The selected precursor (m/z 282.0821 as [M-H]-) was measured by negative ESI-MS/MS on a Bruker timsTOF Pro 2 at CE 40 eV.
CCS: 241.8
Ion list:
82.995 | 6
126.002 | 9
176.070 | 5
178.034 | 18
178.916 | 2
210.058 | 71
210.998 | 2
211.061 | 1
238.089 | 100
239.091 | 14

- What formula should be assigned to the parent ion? C13H16NO4S-
- Which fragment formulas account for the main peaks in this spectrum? 178.034 C9H8NOS-; 126.002 C5H4NOS-; 82.995 C4H3S-
- The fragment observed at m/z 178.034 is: C9H8NOS-
- Composition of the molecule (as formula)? C13H17NO4S
- RDBE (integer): 6
- Does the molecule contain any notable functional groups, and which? carboxylic acid, amide, methoxy, thiophene
- Give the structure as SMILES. COCCC1(NC(=O)c2ccc(C(=O)O)s2)CCC1
- Identity: 5-{[1-(2-methoxyethyl)cyclobutyl]carbamoyl}thiophene-2-carboxylic acid
